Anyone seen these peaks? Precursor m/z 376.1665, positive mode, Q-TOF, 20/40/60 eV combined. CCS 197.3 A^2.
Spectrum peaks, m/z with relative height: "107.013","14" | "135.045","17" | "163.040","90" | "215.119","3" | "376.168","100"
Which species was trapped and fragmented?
[M+H]+
From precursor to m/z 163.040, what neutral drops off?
C13H15N3
Candidate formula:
C22H21N3O3
Structure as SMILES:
C1CC1c1nn(-c2ccccc2)c(NC(=O)c2ccc3c(c2)OCCO3)c1C
